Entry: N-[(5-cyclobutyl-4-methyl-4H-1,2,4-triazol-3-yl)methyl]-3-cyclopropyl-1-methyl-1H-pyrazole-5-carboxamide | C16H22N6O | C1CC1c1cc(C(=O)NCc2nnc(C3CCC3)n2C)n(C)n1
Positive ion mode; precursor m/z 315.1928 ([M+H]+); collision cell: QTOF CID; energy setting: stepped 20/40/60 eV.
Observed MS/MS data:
mz[68.050]=2 mz[80.050]=7 mz[81.048]=2 mz[94.066]=3
mz[110.072]=8(C5H8N3+) mz[122.072]=24(C6H8N3+) mz[123.092]=2(C7H11N2+) mz[149.072]=62(C8H9N2O+)
mz[150.103]=11(C8H12N3+) mz[165.078]=5(C7H9N4O+) mz[178.098]=3(C9H12N3O+) mz[193.109]=3(C9H13N4O+)
mz[287.162]=7(C14H19N6O+) mz[315.194]=100(C16H23N6O+)
Collision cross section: 186.3
